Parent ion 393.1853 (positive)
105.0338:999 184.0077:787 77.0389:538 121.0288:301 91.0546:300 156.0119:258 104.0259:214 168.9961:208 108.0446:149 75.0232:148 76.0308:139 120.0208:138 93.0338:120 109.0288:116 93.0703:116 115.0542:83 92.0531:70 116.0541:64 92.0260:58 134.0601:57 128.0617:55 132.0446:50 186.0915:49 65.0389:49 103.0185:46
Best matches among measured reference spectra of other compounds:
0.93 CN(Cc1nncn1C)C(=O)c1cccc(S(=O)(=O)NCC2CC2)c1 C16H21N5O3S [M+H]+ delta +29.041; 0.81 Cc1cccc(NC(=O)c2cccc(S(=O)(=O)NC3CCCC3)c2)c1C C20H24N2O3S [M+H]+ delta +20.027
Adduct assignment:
[M+H]+
What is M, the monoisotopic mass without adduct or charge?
392.1770
Identify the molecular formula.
C20H28N2O4S
Peak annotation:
184.0077 C7H6NO3S+; 168.9961 C7H5O3S+; 156.0119 C6H6NO2S+; 108.0446 C6H6NO+; 105.0338 C7H5O+; 104.0259 C7H4O+; 91.0546 C7H7+; 77.0389 C6H5+
Structure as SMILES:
CCOC1CC2(CCN(C(=O)c3cccc(S(=O)(=O)NCC4CC4)c3)C2)C1
Instrument:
Bruker timsTOF Pro 2
CE:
60 eV
CCS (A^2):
206.8
